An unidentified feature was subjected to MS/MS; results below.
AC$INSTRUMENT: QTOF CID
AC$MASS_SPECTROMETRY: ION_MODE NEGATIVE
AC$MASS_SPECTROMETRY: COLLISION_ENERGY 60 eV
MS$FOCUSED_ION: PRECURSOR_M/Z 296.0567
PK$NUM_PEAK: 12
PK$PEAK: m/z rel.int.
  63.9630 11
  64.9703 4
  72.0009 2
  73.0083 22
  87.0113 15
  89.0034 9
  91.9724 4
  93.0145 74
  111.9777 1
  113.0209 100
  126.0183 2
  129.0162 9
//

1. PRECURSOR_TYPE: [M-H]-
2. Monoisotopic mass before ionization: 297.0635
3. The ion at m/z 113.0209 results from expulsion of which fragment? C8H9NO2S
4. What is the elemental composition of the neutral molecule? C14H13F2NO2S
5. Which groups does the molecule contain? sulfonamide, benzene ring, aryl fluoride
6. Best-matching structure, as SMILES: Cc1ccc(CNS(=O)(=O)c2ccc(F)c(F)c2)cc1
